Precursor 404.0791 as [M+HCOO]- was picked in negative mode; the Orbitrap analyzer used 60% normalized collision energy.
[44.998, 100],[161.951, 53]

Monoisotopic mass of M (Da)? 359.0803
Formula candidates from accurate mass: C18H14FNO6 (+1.1 ppm), C15H19Cl2N3O3 (+1.5 ppm), C13H15ClFN5O4 (+3.4 ppm), C9H20Cl2N7O2P (+4.4 ppm); 55 CHNOPSFCl formulas within 5 ppm
Formula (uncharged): C15H19Cl2N3O3
Annotated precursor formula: C16H20Cl2N3O5-
Annotated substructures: amide, lactam, pyridine, aryl chloride
What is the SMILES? C1(=O)CC(C(=O)NC(C)(C)COc2ncc(Cl)cc2Cl)CN1C
